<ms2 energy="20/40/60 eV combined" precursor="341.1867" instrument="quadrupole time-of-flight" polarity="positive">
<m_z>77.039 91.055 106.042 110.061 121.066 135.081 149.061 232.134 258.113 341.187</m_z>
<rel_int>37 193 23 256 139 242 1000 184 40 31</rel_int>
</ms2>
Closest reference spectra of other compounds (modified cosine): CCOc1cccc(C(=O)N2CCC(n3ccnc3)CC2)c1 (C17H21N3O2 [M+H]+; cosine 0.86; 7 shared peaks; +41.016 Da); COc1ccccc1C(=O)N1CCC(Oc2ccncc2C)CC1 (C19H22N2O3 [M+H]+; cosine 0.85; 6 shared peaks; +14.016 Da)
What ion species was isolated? [M+H]+
Top-ranked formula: C20H24N2O3
Precursor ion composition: C20H25N2O3+
Q: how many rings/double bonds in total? 10
Groups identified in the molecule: amide; methoxy; benzene ring; pyridine; piperidine
Predicted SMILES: COc1cc(C(=O)N2CCC(Oc3ccncc3C)CC2)ccc1C
